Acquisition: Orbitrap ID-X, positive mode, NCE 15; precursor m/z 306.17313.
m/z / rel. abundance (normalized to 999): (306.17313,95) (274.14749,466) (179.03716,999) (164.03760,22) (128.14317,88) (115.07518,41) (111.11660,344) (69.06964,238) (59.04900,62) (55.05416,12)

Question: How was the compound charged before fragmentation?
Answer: [M+H]+
Question: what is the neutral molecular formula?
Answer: C14H27NO4S
Question: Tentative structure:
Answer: C(=O)(OC)C(C)(C)CS(=O)(=O)N1CC(C)CCCC1C
